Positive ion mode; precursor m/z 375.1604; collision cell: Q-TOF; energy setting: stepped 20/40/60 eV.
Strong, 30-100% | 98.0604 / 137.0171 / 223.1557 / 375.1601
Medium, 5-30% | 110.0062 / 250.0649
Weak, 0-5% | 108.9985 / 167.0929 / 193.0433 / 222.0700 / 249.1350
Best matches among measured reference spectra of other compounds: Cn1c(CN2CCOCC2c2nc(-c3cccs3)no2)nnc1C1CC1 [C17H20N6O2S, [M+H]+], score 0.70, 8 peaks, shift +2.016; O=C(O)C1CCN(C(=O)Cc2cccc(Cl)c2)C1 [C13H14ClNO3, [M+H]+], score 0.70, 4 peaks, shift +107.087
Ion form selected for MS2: [M+H]+
Write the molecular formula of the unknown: C17H22N6O2S
Fragment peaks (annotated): 223.1557 C11H19N4O+, 137.0171 C6H5N2S+, 98.0604 C5H8NO+
Annotation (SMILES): CC(C)Cn1ncnc1CN1CCOCC1c1nc(-c2cccs2)no1
